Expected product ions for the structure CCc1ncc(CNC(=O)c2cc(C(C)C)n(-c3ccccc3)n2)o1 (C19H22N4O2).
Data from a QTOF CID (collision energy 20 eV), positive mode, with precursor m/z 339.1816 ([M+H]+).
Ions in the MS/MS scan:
mass/charge: 339.1817 283.1558 266.1300 265.1457 254.1295 230.1293 213.1032 110.0608
Height: 999 516 583 139 96 330 822 135
ion: [C19H23N4O2+] [C16H19N4O+] - [C16H17N4+] - [C13H16N3O+] [C13H13N2O+] [C6H8NO+]
Ion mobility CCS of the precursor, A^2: 196.4
